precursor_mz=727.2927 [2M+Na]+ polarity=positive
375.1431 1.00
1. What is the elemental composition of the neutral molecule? C19H20N4O3
2. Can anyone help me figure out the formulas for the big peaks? 375.1431 C19H20N4NaO3+
3. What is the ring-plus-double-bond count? 12
4. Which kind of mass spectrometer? Bruker timsTOF Pro 2
5. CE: 60 eV
6. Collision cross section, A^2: 259.7
